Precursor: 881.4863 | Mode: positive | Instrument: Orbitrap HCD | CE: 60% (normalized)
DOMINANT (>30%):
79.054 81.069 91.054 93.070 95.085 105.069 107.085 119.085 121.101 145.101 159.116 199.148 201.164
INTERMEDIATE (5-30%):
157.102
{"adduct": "[M+H-H2O]+", "neutral_mass": "898.4926", "formula": "C46H74O17", "fragments": "95.085 C7H11+, 93.070 C7H9+, 91.054 C7H7+, 81.069 C6H9+, 79.054 C6H7+", "class": "Lipids and lipid-like molecules > Steroids and steroid derivatives", "smiles": "CC(C)=CC1CC(O)(C2CCC3(C)C2CCC2C4(C=O)CCC(OC5OCC(O)C(OC6OCC(O)C(O)C6O)C5OC5OC(C)C(O)C(O)C5O)C(C)(C)C4CCC23C)C(O)O1", "name": "Gypenoside A"}
